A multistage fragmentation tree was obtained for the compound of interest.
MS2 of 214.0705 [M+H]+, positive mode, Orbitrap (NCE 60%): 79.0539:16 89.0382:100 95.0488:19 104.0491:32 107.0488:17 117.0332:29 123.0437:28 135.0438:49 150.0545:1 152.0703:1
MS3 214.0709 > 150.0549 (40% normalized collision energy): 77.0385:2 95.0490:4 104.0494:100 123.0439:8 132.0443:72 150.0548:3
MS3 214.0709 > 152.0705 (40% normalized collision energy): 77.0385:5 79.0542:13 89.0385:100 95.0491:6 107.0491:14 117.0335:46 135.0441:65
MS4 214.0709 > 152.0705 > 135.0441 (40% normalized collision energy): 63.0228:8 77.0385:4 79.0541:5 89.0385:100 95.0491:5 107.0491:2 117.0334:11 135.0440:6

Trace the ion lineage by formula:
C9H12NO5+ -(CH4O3)-> C8H8NO2+
C9H12NO5+ -(CH2O3)-> C8H10NO2+ -(H3N)-> C8H7O2+
Identify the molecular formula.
C9H11NO5
Which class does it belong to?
Amino acids, peptides, and analogues
Give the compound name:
droxidopa
Propose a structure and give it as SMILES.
NC(C(=O)O)C(O)c1ccc(O)c(O)c1
